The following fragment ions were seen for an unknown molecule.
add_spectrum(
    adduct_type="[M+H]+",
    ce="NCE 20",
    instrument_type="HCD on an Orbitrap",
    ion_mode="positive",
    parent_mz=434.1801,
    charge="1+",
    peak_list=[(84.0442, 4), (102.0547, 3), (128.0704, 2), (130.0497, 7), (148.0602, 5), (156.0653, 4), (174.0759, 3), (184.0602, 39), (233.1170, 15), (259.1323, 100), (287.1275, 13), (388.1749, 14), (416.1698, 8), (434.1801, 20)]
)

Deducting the [M+H]+ adduct from the precursor gives 434.1801 - 1.0073 = 433.1728 Da.
Considering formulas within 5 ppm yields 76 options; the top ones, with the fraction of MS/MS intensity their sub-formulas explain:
C16H28N5O7P +0.4 ppm, 94%
C20H29F2NO5S -1.4 ppm, 94%
C22H27NO8 -1.9 ppm, 100%
With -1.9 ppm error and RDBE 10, C22H27NO8 fits the fragments better than the alternatives.
Fragment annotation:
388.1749 C21H26NO6+, loss of formic acid (or H2O + CO) (CH2O2)
287.1275 C17H19O4+, loss of C5H9NO4
259.1323 C16H19O3+, loss of C6H9NO5
233.1170 C14H17O3+, loss of C8H11NO5
184.0602 C8H10NO4+, loss of C14H18O4
This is EiM07-16994 (C22H27NO8): CCCCc1cc(=O)oc2c(C)c(OC(C)C(=O)NC(CCC(=O)O)C(=O)O)ccc12
